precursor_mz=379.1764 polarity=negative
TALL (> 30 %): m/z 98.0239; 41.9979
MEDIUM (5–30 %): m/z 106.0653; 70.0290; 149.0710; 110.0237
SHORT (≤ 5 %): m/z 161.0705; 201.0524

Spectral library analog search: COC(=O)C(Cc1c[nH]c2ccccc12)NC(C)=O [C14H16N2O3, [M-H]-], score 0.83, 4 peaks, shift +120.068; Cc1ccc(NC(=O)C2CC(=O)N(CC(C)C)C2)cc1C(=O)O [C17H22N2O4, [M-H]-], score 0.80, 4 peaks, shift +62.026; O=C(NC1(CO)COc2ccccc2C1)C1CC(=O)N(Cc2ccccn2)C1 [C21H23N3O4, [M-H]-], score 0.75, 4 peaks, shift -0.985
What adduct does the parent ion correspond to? [M-H]-
Mass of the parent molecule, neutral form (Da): 380.1848
What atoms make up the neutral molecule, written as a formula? C21H24N4O3
Annotate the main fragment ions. 106.0653 C7H8N-, 98.0239 C4H4NO2-, 41.9979 CNO-
Anyone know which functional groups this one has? amide; lactam; benzene ring; pyridine
2D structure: C(=O)(CCNC(=O)C1CC(=O)N(Cc2ccccc2)C1)NCc1cccnc1
Instrument: Orbitrap ID-X
Which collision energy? NCE 60
